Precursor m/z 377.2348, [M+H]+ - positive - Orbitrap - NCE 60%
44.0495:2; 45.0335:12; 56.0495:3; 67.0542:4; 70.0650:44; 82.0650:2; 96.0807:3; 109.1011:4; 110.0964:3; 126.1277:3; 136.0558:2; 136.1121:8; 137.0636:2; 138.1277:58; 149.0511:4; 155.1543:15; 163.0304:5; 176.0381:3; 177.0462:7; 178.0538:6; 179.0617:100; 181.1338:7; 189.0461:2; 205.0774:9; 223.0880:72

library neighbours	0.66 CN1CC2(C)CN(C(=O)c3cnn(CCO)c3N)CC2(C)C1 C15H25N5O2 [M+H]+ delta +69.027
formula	C20H29FN4O2
smiles	O=C(Nc1cc(F)cc(N2CCOCC2)c1)N1CCC(C2CCCN2)CC1
